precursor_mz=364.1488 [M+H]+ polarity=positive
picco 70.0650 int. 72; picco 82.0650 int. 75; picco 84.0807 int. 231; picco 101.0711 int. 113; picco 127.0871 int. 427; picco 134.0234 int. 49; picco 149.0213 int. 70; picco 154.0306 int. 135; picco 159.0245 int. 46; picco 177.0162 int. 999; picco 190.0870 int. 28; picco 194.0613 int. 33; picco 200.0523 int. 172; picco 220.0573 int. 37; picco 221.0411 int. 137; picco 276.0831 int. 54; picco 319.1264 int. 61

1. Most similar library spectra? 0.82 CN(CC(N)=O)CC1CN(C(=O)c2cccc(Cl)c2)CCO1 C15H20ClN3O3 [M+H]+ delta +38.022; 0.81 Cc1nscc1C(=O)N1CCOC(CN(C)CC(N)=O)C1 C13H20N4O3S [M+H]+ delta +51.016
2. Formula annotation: C15H20F3N3O4
3. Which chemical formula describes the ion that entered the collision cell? C15H21F3N3O4+
4. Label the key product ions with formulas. 177.0162 C7H4F3O2+, 127.0871 C6H11N2O+, 84.0807 C5H10N+
5. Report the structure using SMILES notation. c1(C(F)(F)F)oc(C)cc1C(=O)N1CCOC(CN(C)CC(N)=O)C1
6. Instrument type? Bruker timsTOF Pro 2
7. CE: 40 eV
8. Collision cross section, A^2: 175.6
